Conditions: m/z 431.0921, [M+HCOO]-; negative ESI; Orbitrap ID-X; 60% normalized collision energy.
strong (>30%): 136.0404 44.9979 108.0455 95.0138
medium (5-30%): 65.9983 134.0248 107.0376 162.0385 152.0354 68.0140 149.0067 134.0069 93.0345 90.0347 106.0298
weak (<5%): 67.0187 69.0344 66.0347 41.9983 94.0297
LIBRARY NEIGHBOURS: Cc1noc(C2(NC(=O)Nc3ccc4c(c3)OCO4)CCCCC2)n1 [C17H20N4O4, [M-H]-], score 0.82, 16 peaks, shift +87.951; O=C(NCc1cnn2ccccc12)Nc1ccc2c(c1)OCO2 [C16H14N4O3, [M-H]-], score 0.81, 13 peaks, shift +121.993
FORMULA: C19H18N2O5S
FRAGMENTS: 162.0385 C9H8NS-; 152.0354 C7H6NO3-; 136.0404 C7H6NO2-; 134.0248 C7H4NO2-; 108.0455 C6H6NO-; 107.0376 C6H5NO-; 65.9983 C3NO-; 44.9979 CHO2-
SMILES: CSc1ccccc1C(=O)NCC1CN(c2ccc3c(c2)OCO3)C(=O)O1
